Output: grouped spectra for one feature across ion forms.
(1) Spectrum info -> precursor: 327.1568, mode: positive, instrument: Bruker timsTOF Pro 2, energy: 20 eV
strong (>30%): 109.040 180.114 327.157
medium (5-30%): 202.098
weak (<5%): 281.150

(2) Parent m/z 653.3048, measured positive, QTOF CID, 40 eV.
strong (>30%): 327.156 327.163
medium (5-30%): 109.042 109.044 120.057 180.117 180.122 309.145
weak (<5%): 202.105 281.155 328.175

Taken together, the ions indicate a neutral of 326.1495 from 327.1568 as [M+H]+; 326.1488 from 653.3048 as [2M+H]+.
Q: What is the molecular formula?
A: C16H18N6O2
Q: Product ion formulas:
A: from the [M+H]+ precursor, 202.098 C11H12N3O+, 180.114 C9H14N3O+, 109.040 C5H5N2O+
Q: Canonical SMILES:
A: CC(C)C(NC(=O)c1cn(C)cn1)c1nc(-c2cccnc2)no1
